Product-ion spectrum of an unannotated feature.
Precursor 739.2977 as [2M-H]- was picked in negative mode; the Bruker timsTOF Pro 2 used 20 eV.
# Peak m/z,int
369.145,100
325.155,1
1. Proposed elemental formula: C20H22N2O5
2. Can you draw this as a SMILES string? Cc1oc(CN(C)C(=O)C2CC(=O)N(Cc3ccccc3)C2)cc1C(=O)O
